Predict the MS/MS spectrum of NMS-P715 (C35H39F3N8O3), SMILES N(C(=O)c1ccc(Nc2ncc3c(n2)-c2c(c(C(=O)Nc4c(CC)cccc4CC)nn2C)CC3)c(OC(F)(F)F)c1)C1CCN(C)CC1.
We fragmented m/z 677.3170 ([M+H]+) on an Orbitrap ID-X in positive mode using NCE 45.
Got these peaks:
{55.0539, 0.08} "C4H7+";
{70.0647, 0.23} "C4H8N+";
{96.0802, 0.34} "C6H10N+";
{98.0959, 1.00} "C6H12N+";
{115.1219, 0.02};
{148.1115, 0.04} "C10H14N+";
{302.1041, 0.02};
{320.0942, 0.05};
{350.1040, 0.03};
{416.0964, 0.21} "C19H13F3N5O3+";
{449.2081, 0.12} "C27H25N6O+";
{477.2021, 0.11};
{497.2089, 0.19};
{563.2008, 0.32} "C29H26F3N6O3+"
